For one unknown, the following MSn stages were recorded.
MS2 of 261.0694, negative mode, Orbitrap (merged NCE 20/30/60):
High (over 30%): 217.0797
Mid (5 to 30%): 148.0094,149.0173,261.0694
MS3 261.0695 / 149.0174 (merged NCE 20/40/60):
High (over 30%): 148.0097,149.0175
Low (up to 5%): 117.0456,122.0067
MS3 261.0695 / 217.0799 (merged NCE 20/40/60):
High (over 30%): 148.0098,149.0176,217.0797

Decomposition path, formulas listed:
C13H13N2O2S-, minus C6H8O2 gives C7H5N2S-
C13H13N2O2S-, minus CO2 gives C12H13N2S-
Adduct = [M-H]-
Formula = C13H14N2O2S
Smiles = O=C(O)C1CCCN(c2nc3ccccc3s2)C1
